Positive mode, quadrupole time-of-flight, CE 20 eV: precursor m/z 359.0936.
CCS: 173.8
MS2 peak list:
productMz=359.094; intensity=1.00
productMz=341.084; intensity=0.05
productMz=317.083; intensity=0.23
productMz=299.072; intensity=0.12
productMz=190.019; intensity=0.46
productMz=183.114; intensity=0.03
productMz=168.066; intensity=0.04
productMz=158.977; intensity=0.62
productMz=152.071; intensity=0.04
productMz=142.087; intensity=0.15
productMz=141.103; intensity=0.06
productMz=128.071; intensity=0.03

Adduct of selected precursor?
[M+H]+
Molecular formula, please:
C16H20Cl2N2O3
Structural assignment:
CC(=O)N1CCCC(O)(C(=O)N(C)Cc2c(Cl)cccc2Cl)C1
Can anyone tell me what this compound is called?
1-acetyl-N-[(2,6-dichlorophenyl)methyl]-3-hydroxy-N-methylpiperidine-3-carboxamide
